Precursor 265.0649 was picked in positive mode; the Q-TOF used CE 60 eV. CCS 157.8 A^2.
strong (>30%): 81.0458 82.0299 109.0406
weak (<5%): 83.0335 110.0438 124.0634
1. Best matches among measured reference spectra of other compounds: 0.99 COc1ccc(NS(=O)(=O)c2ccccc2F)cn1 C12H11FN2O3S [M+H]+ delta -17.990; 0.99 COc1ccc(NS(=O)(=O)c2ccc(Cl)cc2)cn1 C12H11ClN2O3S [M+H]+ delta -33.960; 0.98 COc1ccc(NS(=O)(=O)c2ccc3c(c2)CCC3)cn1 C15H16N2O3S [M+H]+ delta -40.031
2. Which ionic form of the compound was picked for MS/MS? [M+H]+
3. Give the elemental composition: C12H12N2O3S
4. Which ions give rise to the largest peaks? 109.0406 C5H5N2O+; 81.0458 C4H5N2+
5. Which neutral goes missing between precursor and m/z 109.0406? C7H8O2S
6. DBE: 8
7. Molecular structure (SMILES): COc1ccc(NS(=O)(=O)c2ccccc2)cn1
